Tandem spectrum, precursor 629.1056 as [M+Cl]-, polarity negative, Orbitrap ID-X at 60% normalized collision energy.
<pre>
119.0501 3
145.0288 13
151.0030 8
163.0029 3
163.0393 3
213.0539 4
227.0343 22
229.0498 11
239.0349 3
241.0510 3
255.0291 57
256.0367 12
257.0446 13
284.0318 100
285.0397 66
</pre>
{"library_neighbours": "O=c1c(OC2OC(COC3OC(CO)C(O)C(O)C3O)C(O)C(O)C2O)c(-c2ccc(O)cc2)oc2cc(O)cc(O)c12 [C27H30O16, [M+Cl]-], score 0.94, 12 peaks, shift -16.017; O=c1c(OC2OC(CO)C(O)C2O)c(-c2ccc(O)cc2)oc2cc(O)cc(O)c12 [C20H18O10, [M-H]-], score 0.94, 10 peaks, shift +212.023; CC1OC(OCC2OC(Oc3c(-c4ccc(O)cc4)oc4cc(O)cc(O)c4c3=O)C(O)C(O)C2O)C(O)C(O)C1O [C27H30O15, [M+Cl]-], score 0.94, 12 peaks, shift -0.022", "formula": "C30H26O13", "fragments": "285.0397 C15H9O6-, 284.0318 C15H8O6-, 255.0291 C14H7O5-", "class": "Flavonoid glycosides", "np_class": "Shikimates and Phenylpropanoids; Flavonoids", "smiles": "c1cc(-c2oc3cc(O)cc(O)c3c(=O)c2OC2OC(COC(=O)C=Cc3ccc(O)cc3)C(O)C(O)C2O)ccc1O", "name": "Tiliroside", "reported_from": "Quercus ilex, Phlomoides spectabilis and others"}
